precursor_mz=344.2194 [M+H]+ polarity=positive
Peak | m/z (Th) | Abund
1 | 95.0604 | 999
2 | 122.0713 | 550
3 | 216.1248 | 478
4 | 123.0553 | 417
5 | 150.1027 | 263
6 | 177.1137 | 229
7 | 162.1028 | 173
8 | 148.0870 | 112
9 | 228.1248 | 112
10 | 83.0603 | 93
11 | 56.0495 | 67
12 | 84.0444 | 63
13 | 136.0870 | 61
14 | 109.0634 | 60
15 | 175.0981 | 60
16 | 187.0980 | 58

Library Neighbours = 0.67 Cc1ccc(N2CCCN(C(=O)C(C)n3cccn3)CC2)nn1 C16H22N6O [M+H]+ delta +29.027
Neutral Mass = 343.2121
Formula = C17H25N7O
Fragments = 216.1248 C11H14N5+; 122.0713 C6H8N3+; 95.0604 C5H7N2+
Groups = amide, tertiary amine, piperidine, imidazole, pyrimidine
Smiles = CN(C)C(C(=O)N1CCCC(c2ccnc(N)n2)C1)c1cncn1C
Instrument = Orbitrap ID-X
Collision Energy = NCE 60%
